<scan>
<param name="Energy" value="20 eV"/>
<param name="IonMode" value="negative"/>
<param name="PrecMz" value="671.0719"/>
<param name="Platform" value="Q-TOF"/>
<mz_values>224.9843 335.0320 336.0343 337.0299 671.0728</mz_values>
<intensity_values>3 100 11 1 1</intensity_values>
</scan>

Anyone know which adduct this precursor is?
[2M-H]-
Deduce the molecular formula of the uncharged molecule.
C12H11F3N2O4S
